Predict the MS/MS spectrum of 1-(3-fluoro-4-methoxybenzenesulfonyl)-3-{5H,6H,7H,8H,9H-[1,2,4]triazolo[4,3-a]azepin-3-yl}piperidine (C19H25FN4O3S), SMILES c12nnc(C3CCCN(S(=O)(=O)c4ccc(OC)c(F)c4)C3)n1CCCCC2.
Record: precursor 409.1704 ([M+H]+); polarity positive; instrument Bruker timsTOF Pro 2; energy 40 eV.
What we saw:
138.1031 191 C7H12N3+
151.1110 42
164.1186 261 C9H14N3+
177.1235 31
178.1331 37 C10H16N3+
189.0020 43 C7H6FO3S+
190.1341 76 C11H16N3+
191.1394 69
192.1441 61
219.1608 121 C12H19N4+
283.1227 71 C12H19N4O2S+
409.1709 999 C19H26FN4O3S+
Ion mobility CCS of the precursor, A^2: 195.9
